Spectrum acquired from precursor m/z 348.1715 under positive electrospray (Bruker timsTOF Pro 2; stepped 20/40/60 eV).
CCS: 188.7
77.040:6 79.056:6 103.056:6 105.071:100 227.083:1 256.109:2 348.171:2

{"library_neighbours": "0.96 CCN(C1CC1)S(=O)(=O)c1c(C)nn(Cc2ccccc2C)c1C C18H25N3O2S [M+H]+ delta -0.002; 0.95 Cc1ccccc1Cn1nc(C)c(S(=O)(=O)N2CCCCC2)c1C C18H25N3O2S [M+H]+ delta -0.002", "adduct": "[M+H]+", "formula": "C21H21N3O2", "fragments": "105.071 C8H9+; 79.056 C6H7+; 77.040 C6H5+", "diagnostic_ions": "77.040 = phenyl", "smiles": "c1(-c2ccc(C)cc2)noc(C2CC(=O)N(Cc3ccc(C)cc3)C2)n1"}
